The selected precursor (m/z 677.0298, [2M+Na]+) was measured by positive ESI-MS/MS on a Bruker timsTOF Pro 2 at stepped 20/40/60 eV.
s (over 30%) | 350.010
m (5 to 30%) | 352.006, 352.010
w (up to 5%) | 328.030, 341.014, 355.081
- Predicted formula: C11H12F3NO3S2
- RDBE: 5
